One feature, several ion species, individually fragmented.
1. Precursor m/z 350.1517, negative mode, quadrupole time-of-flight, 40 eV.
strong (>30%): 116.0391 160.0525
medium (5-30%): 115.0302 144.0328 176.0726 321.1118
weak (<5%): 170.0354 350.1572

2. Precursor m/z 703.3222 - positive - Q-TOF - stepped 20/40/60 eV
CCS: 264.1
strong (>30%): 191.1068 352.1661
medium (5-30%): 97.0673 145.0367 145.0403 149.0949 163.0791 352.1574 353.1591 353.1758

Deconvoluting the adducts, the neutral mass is 351.1590 from 350.1517 as [M-H]-; 351.1575 from 703.3222 as [2M+H]+.
Based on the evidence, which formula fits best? C20H21N3O3. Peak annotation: from the [2M+H]+ precursor, 352.1661 C20H22N3O3+, 191.1068 C12H15O2+, 149.0949 C10H13O+, 145.0403 C8H5N2O+. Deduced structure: CCOc1cc2c(cc1CNC(=O)c1ccc3[nH]cnc3c1)OC(C)C2.
